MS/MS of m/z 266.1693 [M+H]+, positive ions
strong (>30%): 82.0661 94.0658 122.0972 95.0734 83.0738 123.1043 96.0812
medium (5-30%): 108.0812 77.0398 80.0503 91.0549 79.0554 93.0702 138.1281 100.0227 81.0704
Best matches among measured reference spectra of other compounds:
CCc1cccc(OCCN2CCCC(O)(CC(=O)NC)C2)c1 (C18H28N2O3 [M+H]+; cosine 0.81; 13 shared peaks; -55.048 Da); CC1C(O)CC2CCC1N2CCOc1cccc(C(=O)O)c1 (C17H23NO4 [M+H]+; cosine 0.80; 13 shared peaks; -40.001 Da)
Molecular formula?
C14H23N3S
Functional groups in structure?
secondary amine, piperidine, thiazole
SMILES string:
C1(NCc2nc(C)cs2)C2CCCNC2C1(C)C
Instrument:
Bruker timsTOF Pro 2
Which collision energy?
60 eV
Collision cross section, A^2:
162.1
